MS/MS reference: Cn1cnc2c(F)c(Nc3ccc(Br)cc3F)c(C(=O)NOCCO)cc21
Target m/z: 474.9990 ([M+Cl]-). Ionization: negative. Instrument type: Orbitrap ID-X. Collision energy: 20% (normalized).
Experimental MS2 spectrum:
# ≤ 5 %
78.918; 357.986
# 5–30 %
108.996; 356.977; 376.984
# > 30 %
439.021
